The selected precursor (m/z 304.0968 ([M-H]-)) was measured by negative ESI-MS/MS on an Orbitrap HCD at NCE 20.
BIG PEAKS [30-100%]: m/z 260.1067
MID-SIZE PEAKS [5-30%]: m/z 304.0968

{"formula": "C19H15NO3", "smiles": "O=C(O)c1c2c(nc3ccccc13)C(=Cc1ccco1)CCC2"}
